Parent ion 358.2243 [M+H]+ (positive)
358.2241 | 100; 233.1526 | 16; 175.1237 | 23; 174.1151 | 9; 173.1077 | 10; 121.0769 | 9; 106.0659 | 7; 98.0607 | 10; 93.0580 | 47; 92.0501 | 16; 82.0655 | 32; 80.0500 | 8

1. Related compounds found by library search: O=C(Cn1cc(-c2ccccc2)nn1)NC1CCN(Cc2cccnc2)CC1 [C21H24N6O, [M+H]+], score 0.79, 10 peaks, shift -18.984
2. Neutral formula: C19H27N5O2
3. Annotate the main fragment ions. 175.1237 C11H15N2+, 174.1151 C11H14N2+, 173.1077 C11H13N2+, 121.0769 C7H9N2+, 98.0607 C5H8NO+, 93.0580 C6H7N+, 92.0501 C6H6N+, 82.0655 C5H8N+
4. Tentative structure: Cc1nn(C)c(C)c1OCC(=O)NC1CCN(Cc2ccncc2)CC1
5. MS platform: Bruker timsTOF Pro 2
6. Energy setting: 20/40/60 eV combined
7. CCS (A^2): 194.8
